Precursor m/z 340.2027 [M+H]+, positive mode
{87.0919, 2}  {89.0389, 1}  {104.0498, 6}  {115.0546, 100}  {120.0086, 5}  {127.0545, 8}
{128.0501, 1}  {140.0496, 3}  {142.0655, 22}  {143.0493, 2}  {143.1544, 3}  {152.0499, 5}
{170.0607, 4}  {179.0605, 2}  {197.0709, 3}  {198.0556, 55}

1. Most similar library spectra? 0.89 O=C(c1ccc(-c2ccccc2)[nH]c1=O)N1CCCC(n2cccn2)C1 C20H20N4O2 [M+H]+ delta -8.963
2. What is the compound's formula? C20H25N3O2
3. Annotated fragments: 198.0556 C12H8NO2+; 170.0607 C11H8NO+; 152.0499 C11H6N+; 142.0655 C10H8N+; 120.0086 C6H2NO2+
4. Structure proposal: CC(C)CN1CCN(C(=O)c2ccc(-c3ccccc3)[nH]c2=O)CC1
5. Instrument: Bruker timsTOF Pro 2
6. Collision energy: 60 eV
7. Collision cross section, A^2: 185.0
